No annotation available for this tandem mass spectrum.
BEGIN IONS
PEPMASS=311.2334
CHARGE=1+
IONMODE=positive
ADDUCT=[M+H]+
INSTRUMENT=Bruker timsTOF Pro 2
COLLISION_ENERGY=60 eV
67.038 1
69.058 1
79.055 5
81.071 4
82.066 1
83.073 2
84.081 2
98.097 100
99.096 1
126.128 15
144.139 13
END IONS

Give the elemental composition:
C17H30N2O3
Identify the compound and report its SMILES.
CCCC1(CO)CCN(C(=O)C2(NC(C)=O)CCCCC2)C1
Identity:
N-{1-[3-(hydroxymethyl)-3-propylpyrrolidine-1-carbonyl]cyclohexyl}acetamide
